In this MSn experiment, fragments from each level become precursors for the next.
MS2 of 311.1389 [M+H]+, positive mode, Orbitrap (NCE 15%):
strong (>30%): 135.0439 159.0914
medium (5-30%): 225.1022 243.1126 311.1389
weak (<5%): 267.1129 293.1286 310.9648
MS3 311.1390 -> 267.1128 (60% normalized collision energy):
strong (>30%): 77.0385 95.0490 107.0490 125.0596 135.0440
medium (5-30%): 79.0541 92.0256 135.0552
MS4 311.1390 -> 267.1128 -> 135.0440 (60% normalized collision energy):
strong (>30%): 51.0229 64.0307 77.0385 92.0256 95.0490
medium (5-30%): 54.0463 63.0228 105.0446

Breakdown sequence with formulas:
C18H19N2O3+ -(C2H4O)-> C16H15N2O2+ -(C8H8N2)-> C8H7O2+
Candidate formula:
C18H18N2O3
Annotated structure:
COc1cccc(C(=O)N2c3ccccc3NC(=O)CC2C)c1
